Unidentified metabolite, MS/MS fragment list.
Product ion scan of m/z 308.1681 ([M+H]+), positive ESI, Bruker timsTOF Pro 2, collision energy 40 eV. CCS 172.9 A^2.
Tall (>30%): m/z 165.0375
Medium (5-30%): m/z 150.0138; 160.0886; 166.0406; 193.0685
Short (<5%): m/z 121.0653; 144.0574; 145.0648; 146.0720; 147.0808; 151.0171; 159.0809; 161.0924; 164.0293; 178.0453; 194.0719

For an [M+H]+ ion, the uncharged species has mass 308.1681 - 1.0073 = 307.1608 Da.
Considering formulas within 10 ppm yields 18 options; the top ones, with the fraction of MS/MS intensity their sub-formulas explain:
C17H25NO2S +0.7 ppm, 92%
C9H21N7O5 +1.3 ppm, 77%
C12H26ClN5S +3.5 ppm, 91%
Fragment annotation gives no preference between C17H25NO2S and C12H26ClN5S; C17H25NO2S is the formula (+0.7 ppm, RDBE 6).
Subformula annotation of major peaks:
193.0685 C11H13OS+, loss of C6H13NO
165.0375 C9H9OS+, loss of C8H17NO
160.0886 C11H12O+, loss of C6H14NOS
159.0809 C11H11O+, loss of C6H15NOS
150.0138 C8H6OS+, loss of C9H20NO
144.0574 C10H8O+, loss of C7H18NOS
Candidate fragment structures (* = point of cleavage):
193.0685 *C1CCCSc2ccc(OC)cc21
165.0375 *CCSc1ccc(OC)cc1*
150.0138 *CSc1ccc(OC)cc1*
Candidate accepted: COc1ccc2c(c1)C(NCC1(CCO)CC1)CCCS2, C17H25NO2S.
